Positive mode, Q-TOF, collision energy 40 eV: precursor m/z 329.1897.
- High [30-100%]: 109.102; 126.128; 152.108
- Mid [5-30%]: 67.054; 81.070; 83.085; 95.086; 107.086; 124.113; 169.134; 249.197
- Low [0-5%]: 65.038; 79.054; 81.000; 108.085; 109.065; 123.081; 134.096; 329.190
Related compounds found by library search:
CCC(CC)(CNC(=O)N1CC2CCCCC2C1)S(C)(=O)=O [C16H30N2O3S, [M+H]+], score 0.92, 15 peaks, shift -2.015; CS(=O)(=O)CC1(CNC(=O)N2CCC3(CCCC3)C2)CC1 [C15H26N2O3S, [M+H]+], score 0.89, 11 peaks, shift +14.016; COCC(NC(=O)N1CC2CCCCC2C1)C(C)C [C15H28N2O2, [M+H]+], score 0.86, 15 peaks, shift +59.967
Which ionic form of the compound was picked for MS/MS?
[M+H]+
Which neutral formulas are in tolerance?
C16H28N2O3S (+1.1 ppm), C16H26ClFN4 (-1.8 ppm), C13H29FN2O4S (-2.4 ppm), C11H23F3N6O2 (-3.2 ppm), C16H25FN2O4 (+7.9 ppm); 34 CHNOPSFCl formulas within 10 ppm
Formula:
C16H28N2O3S
Candidate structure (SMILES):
CS(=O)(=O)C1CCCC(NC(=O)N2CC3CCCCC3C2)C1
